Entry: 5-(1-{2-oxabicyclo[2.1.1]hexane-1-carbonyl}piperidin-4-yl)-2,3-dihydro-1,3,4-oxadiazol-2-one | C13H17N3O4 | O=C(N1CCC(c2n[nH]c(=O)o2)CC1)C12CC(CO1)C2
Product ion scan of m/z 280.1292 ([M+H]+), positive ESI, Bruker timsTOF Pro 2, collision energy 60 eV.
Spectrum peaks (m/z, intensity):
65.039 8
77.047 4
80.050 9
81.047 3
82.065 29
83.049 100
94.063 5
96.045 4
96.080 10
97.077 8
110.054 3
112.074 4
120.083 3
166.083 5
CCS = 163.4
